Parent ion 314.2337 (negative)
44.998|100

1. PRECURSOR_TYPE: [M+HCOO]-
2. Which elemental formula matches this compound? C16H31NO2
3. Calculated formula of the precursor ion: C17H32NO4-
4. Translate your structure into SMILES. CCCCC1CCC(C(=O)NCC(C)(O)CC)CC1
5. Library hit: 4-butyl-N-(2-hydroxy-2-methylbutyl)cyclohexane-1-carboxamide
6. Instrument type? Orbitrap ID-X
7. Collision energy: 60% (normalized)
